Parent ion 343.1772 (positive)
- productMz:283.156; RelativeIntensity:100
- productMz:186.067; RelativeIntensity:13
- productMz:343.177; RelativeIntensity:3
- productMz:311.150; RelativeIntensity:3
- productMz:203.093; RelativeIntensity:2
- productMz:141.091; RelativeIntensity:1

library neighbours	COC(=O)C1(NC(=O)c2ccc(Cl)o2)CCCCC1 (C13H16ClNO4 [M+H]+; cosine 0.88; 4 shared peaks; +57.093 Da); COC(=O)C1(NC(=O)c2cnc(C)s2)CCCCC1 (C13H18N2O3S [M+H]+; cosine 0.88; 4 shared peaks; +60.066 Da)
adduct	[M+H]+
neutral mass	342.1692
formula	C18H22N4O3
fragments	311.150 C17H19N4O2+; 283.156 C16H19N4O+; 186.067 C10H8N3O+
rdbe	10
smiles	C1CCC(NC(=O)c2nn(-c3ccccc3)nc2C)(C(=O)OC)CC1
instrument	Bruker timsTOF Pro 2
collision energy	20 eV
ccs	182.8
